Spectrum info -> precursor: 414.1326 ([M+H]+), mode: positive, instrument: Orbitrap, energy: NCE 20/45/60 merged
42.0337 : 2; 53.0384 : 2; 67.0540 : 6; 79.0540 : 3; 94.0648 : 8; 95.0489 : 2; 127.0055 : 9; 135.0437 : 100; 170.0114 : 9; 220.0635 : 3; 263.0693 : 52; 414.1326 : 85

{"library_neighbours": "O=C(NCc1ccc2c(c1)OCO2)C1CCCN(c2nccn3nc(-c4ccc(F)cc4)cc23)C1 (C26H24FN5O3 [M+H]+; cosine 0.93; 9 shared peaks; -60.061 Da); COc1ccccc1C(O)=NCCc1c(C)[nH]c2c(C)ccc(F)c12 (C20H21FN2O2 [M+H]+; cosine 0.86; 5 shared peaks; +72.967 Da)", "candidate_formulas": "C20H20ClN5O3 (-0.3 ppm), C14H23F3N5O2PS (-2.2 ppm), C17H27Cl2F2N3S (-4.3 ppm), C14H28F4NO2PS2 (+4.4 ppm), C26H23NS2 (-4.5 ppm); 89 CHNOPSFCl formulas within 5 ppm", "formula": "C20H20ClN5O3", "diagnostic_ions": "135.0437 = methylenedioxybenzyl or methoxybenzoyl", "groups": "amide, benzene ring, pyridine, piperidine, aryl chloride", "smiles": "O=C(NCc1ccc2c(c1)OCO2)C1CCCN(c2nnc3c(Cl)cccn23)C1", "name": "N-[(2H-1,3-BENZODIOXOL-5-YL)METHYL]-1-{8-CHLORO-[1,2,4]TRIAZOLO[4,3-A]PYRIDIN-3-YL}PIPERIDINE-3-CARBOXAMIDE"}
